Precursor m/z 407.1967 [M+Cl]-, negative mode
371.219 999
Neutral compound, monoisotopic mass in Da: 372.2274. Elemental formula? C19H28N6O2. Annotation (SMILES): O=C(Nc1cnc(N2CCNCC2)nc1)C1CC(=O)N(C2CCCCC2)C1. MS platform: Orbitrap ID-X. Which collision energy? NCE 15%.
